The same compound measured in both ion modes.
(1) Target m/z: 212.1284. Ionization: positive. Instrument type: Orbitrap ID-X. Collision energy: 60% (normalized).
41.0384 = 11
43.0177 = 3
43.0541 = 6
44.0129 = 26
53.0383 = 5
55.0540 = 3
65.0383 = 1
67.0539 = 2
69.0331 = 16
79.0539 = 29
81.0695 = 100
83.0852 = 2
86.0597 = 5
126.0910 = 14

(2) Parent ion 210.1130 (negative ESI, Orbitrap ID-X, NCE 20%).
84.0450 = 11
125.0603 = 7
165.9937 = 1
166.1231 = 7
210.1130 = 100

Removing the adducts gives 211.1211 from 212.1284 as [M+H]+; 211.1203 from 210.1130 as [M-H]-.
Q: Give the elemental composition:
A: C11H17NO3
Q: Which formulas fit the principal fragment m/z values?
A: from the [M+H]+ precursor, 126.0910 C7H12NO+; 81.0695 C6H9+; 79.0539 C6H7+; 69.0331 C4H5O+; 44.0129 CH2NO+
Q: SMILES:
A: C1CC(C(=O)O)CCC1NC(=O)C1CC1
